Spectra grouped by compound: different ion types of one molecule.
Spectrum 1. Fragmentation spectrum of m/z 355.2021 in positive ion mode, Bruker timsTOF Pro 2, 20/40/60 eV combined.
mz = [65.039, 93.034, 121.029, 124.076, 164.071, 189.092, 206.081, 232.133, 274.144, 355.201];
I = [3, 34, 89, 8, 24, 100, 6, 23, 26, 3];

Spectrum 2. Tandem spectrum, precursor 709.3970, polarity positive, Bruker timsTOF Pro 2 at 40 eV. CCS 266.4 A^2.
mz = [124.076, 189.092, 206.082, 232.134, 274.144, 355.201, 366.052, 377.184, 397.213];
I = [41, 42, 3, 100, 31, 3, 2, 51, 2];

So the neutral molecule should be 354.1948 from 355.2021 as [M+H]+, 354.1949 from 709.3970 as [2M+H]+.
{"formula": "C21H26N2O3", "fragments": "from the [M+H]+ precursor, 274.144 C16H20NO3+, 189.092 C12H13O2+, 164.071 C9H10NO2+, 121.029 C7H5O2+, 93.034 C6H5O+", "smiles": "Cn1cccc1C1COCCN1C(=O)c1cccc(OC2CCCC2)c1"}
